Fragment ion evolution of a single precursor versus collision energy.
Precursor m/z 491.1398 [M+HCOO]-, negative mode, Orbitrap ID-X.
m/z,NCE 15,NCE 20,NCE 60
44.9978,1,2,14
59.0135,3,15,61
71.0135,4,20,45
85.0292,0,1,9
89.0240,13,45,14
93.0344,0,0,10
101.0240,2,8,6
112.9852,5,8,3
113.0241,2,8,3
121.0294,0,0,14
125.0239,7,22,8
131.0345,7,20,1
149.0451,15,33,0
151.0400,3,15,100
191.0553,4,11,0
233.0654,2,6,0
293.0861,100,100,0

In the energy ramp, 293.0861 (C11H17O9-) starts as the base peak and 151.0400 (C8H7O3-) ends as it.
{"fragments": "293.0861 C11H17O9-; 191.0553 C7H11O6-; 151.0400 C8H7O3-; 149.0451 C5H9O5-; 131.0345 C5H7O4-; 125.0239 C6H5O3-; 121.0294 C7H5O2-; 89.0240 C3H5O3-", "formula": "C19H26O12", "smiles": "COC(=O)c1ccccc1OC1OC(COC2OCC(O)C(O)C2O)C(O)C(O)C1O", "name": "Gaultherin"}
